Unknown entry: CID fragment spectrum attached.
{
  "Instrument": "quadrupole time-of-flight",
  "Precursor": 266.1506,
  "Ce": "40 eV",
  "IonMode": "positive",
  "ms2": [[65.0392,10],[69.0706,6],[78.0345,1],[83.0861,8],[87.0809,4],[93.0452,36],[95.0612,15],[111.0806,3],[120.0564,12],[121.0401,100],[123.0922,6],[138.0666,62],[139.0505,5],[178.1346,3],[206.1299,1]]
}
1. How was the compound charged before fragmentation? [M+H]+
2. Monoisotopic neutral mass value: 265.1426
3. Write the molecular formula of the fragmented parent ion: C13H20N3O3+
4. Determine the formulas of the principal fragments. 138.0666 C6H8N3O+; 121.0401 C6H5N2O+; 120.0564 C6H6N3+; 95.0612 C5H7N2+; 93.0452 C5H5N2+; 83.0861 C6H11+; 69.0706 C5H9+; 65.0392 C5H5+
5. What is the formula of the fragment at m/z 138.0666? C6H8N3O+
6. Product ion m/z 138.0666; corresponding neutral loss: C7H12O2
7. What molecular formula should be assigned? C13H19N3O3
8. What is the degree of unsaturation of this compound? 6
9. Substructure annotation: carboxylic acid; amide
10. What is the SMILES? O=C(NC(CC)(CC)CC(=O)O)c1ccc(C)nn1
11. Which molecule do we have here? 3-ethyl-3-[(6-methylpyridazin-3-yl)formamido]pentanoic acid
